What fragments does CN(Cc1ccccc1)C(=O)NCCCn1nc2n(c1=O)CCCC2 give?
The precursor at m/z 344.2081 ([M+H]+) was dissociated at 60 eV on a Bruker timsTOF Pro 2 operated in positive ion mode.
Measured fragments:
M/Z	Abund
91.055	100
152.082	91
82.065	20
180.113	12
140.082	5
65.039	2
